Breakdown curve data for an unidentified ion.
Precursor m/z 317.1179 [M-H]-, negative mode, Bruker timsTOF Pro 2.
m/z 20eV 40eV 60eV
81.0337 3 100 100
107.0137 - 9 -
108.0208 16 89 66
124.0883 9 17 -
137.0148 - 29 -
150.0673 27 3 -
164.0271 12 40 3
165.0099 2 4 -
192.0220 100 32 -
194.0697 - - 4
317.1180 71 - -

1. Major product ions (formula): 192.0220 C10H7ClNO-, 164.0271 C9H7ClN-, 150.0673 C7H8N3O-, 124.0883 C6H10N3-, 108.0208 C4H2N3O-
2. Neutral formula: C16H19ClN4O
3. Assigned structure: CC(C)n1cc(NC(=O)N2CCc3ccc(Cl)cc3C2)cn1
